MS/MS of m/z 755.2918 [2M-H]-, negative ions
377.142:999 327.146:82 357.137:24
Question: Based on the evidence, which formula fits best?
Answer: C18H20F2N4O3
Question: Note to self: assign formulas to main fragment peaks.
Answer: 327.146 C17H19N4O3-
Question: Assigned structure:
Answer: CNC(=O)C1CCCN(C(=O)c2c[nH]nc2-c2cccc(OC(F)F)c2)C1
Question: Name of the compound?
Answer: 1-{3-[3-(difluoromethoxy)phenyl]-1H-pyrazole-4-carbonyl}-N-methylpiperidine-3-carboxamide
Question: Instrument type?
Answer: Bruker timsTOF Pro 2
Question: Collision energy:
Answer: stepped 20/40/60 eV
Question: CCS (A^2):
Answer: 263.6
